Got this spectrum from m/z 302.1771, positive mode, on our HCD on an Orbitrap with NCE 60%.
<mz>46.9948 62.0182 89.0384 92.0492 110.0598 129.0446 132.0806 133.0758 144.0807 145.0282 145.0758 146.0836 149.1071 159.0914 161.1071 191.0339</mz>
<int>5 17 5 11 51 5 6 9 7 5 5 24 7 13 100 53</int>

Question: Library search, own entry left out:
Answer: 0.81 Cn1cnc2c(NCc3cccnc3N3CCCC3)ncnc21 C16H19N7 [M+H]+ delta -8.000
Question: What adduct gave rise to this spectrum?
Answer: [M+H]+
Question: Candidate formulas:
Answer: C16H20FN5 (-1.5 ppm), C13H26F3NOS (+3.7 ppm), C11H23N7OS (+4.5 ppm); 7 CHNOPSFCl formulas within 5 ppm
Question: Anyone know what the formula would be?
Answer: C16H20FN5
Question: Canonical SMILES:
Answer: CCc1ncnc(NCc2cccnc2N2CCCC2)c1F
